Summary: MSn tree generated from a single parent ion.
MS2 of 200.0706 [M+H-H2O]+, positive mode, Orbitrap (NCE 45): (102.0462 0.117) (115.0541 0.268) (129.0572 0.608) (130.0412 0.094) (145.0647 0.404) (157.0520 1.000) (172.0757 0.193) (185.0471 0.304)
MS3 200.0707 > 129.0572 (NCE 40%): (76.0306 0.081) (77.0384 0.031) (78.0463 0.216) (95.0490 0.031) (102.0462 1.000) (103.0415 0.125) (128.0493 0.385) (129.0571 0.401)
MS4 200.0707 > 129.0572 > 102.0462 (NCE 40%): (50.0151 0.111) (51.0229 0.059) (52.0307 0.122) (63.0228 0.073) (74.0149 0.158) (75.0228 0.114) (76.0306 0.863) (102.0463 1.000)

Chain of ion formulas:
C12H10NO2+ -(C3H3O2)-> C9H7N+ -(CHN)-> C8H6+
Formula: C12H11NO3
Smiles: COc1cccc(-c2c[nH]cc2C(=O)O)c1
